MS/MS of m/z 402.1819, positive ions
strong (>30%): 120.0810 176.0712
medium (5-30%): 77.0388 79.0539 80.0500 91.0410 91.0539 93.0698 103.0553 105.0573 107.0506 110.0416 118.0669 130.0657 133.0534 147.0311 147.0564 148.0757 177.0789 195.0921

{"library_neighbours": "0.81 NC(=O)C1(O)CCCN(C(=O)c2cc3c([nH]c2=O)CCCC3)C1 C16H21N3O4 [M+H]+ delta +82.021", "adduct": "[M+H]+", "neutral_mass": "401.1751", "formula": "C21H24FN3O4", "groups": "ester, amide, lactam, methoxy, benzene ring, aryl fluoride", "smiles": "N1(c2cc(NC(=O)c3[nH]c(C)c(C(=O)OC)c3CCC)ccc2F)CCCC1=O", "name": "methyl 5-{[4-fluoro-3-(2-oxopyrrolidin-1-yl)phenyl]carbamoyl}-2-methyl-4-propyl-1H-pyrrole-3-carboxylate", "instrument": "Bruker timsTOF Pro 2", "collision_energy": "60 eV", "ccs": "198.2"}
